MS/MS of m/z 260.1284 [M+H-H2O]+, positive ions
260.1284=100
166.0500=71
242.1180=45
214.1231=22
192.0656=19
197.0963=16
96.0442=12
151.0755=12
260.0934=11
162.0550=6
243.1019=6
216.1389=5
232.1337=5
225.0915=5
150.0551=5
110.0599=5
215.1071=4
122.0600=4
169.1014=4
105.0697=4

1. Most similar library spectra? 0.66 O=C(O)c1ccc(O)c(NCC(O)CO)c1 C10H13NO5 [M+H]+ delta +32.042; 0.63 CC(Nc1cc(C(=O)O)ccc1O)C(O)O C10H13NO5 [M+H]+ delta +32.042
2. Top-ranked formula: C15H19NO4
3. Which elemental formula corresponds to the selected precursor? C15H18NO3+
4. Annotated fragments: 242.1180 C15H16NO2+, 214.1231 C14H16NO+, 166.0500 C8H8NO3+
5. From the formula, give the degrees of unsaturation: 7
6. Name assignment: Pinthunamide
7. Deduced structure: C12CC3CCC1(C)OC(=O)C32CC(=O)C=C(C)C(N)=O
8. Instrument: Orbitrap ID-X
9. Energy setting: NCE 20%
